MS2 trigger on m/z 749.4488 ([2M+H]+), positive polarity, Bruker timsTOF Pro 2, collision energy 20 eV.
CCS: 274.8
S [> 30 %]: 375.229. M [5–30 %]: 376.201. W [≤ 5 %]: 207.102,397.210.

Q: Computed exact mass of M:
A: 374.2206
Q: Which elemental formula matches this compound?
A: C21H30N2O4
Q: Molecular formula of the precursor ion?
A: C42H61N4O8+
Q: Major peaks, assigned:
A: 375.229 C21H31N2O4+
Q: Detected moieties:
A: amide; methoxy; benzene ring
Q: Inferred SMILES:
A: COc1cc(C(=O)N2CCCN(C(=O)C3CC3)CC2)ccc1OCC(C)C
Q: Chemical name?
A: 1-cyclopropanecarbonyl-4-[3-methoxy-4-(2-methylpropoxy)benzoyl]-1,4-diazepane
